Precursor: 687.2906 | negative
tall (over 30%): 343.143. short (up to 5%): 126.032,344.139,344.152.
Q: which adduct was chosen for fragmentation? [2M-H]-
What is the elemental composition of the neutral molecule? C17H20N4O4
Moieties: amide; nitro; benzene ring; morpholine; pyrazole
What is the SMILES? c1(C2CN(C(=O)c3n[nH]c(C)c3[N+](=O)[O-])C(C)CO2)ccccc1C
Which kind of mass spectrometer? Bruker timsTOF Pro 2
CE: stepped 20/40/60 eV
CCS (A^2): 258.6
